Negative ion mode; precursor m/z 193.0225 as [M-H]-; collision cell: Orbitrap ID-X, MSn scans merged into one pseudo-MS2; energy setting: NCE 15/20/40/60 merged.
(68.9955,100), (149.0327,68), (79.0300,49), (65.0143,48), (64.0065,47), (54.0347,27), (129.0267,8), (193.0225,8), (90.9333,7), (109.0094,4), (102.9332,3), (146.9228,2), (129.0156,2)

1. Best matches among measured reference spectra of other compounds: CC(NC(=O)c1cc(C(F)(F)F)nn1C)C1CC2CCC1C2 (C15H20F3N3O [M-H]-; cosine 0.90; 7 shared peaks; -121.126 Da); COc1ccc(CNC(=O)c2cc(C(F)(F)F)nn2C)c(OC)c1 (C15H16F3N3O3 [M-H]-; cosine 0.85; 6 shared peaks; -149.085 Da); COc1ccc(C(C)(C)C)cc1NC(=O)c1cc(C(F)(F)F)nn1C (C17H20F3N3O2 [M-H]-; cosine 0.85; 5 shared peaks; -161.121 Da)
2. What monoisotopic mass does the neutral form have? 194.0303
3. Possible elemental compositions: C11H8ClF (-0.4 ppm), C6H5F3N2O2 (-2.8 ppm), C9H4F2N2O (+3.1 ppm)
4. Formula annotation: C6H5F3N2O2
5. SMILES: Cn1nc(C(F)(F)F)cc1C(=O)O
